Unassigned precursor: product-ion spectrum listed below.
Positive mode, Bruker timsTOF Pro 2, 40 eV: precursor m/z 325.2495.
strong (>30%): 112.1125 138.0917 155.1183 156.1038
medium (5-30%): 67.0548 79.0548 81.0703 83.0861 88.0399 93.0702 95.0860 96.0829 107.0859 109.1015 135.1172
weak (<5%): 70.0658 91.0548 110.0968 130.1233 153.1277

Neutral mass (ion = [M+H]+): 325.2495 - 1.0073 = 324.2422 Da.
Of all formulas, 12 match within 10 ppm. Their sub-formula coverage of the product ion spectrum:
C18H32N2O3 +2.9 ppm, 86%
C16H29FN6 -4.8 ppm, 57%
C12H33N6O2P +6.1 ppm, 36%
C11H29FN8O2 +7.6 ppm, 36%
m/z 130.1233 is explained by C18H32N2O3 as C7H16NO+; no subformula of C16H29FN6 matches it.
C18H32N2O3 was retained as the molecular formula: +2.9 ppm, RDBE 4, best fragment agreement.
My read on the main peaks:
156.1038 C8H14NO2+, loss of C10H19NO
155.1183 C8H15N2O+, loss of C10H18O2
138.0917 C8H12NO+, loss of C10H21NO2
112.1125 C7H14N+, loss of C11H19NO3
95.0860 C7H11+, loss of C11H22N2O3
93.0702 C7H9+, loss of C11H24N2O3
83.0861 C6H11+, loss of C12H22N2O3
Fragments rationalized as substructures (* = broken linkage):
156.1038 *C(=O)N1CCCC(C)(O)CC1
155.1183 *NC(=O)N1CCCC(*)(C)CC1
138.0917 *C(=O)N1CCCC(*)(C)CC1
112.1125 *N1CCCC(*)(C)CC1
What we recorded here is 4-hydroxy-4-methyl-N-{1-oxaspiro[5.5]undecan-4-yl}azepane-1-carboxamide, with formula C18H32N2O3 and SMILES CC1(O)CCCN(C(=O)NC2CCOC3(CCCCC3)C2)CC1.
